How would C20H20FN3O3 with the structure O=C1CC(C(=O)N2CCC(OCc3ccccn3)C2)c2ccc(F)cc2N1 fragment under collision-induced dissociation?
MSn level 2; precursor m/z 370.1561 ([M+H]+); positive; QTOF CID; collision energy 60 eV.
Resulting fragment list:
mz = 146.0407; 164.0512; 135.0446; 92.0497; 110.0602; 70.0652; 202.0907; 82.0652; 136.0564; 126.0341
Abund = 1000; 463; 310; 308; 221; 107; 93; 63; 51; 50
